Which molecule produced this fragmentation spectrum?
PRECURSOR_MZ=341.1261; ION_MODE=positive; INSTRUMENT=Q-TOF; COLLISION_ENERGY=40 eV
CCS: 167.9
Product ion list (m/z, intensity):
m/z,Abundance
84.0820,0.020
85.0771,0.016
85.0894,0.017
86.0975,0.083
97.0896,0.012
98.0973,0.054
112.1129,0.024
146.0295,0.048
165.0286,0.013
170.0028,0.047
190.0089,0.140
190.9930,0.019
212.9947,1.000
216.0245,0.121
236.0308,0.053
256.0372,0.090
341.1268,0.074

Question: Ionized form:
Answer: [M+H]+
Question: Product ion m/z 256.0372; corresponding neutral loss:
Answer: C5H11N
Question: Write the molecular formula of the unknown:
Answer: C12H19F3N4O2S
Question: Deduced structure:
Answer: CN1CCN(S(=O)(=O)c2cn(C)nc2C(F)(F)F)C(C)(C)C1
